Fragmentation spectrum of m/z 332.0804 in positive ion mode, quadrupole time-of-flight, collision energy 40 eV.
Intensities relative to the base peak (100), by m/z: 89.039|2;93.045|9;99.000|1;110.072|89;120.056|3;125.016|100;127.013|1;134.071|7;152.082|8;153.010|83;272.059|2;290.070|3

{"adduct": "[M+H]+", "formula": "C16H14ClN3O3", "smiles": "CC(=O)Nc1cccnc1NC(=O)C1COc2ccc(Cl)cc21"}
